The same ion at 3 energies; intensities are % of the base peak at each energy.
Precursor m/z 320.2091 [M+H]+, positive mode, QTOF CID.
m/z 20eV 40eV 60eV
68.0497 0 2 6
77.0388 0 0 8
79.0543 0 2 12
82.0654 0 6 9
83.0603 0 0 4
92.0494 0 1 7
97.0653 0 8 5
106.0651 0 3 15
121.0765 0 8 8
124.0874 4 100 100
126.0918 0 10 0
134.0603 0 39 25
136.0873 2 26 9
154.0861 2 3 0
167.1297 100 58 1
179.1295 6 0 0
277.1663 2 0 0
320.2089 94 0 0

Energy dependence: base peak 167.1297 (C8H15N4+) at low CE -> 124.0874 (C6H10N3+) at high CE.
1. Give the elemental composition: C16H25N5O2
2. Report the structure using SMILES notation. C12CCOCC1(C(=O)N(C)Cc1nnc(C3CC3)n1C)CNC2
